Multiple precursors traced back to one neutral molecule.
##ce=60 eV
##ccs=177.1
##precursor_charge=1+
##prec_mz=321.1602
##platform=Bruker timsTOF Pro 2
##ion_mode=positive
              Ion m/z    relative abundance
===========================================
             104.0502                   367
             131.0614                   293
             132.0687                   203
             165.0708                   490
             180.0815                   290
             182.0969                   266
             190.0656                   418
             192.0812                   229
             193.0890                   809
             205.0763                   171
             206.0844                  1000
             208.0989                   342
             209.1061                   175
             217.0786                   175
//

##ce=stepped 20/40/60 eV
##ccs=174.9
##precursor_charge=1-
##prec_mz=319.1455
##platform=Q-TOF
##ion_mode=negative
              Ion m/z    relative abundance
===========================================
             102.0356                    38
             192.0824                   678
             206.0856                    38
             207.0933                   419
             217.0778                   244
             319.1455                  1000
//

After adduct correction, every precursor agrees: 320.1529 from 321.1602 as [M+H]+, 320.1528 from 319.1455 as [M-H]-.
formula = C20H20N2O2
fragments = from the [M+H]+ precursor, 208.0989 C14H12N2+, 206.0844 C14H10N2+, 193.0890 C14H11N+, 190.0656 C14H8N+, 131.0614 C8H7N2+
smiles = O=C(Nc1c(-c2ccccc2)[nH]c2ccccc12)C(O)C1CCC1
